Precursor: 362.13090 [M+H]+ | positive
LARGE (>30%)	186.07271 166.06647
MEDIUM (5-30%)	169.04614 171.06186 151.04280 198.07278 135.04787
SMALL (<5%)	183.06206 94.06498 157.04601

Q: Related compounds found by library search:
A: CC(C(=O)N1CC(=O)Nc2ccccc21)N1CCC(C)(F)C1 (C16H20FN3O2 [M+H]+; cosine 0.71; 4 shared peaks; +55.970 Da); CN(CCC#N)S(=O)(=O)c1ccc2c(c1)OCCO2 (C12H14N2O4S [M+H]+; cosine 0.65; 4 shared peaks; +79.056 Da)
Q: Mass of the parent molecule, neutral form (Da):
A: 361.1238
Q: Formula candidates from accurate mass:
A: C16H19F4N3S (+0.1 ppm), C18H17F2N3O3 (-0.5 ppm), C13H23N5O3S2 (-1.7 ppm), C12H18F2N7O2P (+2.4 ppm), C18H20ClF4N (+4.4 ppm); 46 CHNOPSFCl formulas within 5 ppm
Q: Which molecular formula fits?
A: C18H17F2N3O3
Q: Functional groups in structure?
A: lactam; methoxy; urea; benzene ring; aryl fluoride
Q: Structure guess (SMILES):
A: COc1cc(F)c(C2CNC(=O)C2NC(=O)Nc2ccccc2)c(F)c1
Q: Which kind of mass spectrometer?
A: Orbitrap ID-X
Q: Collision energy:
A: NCE 60
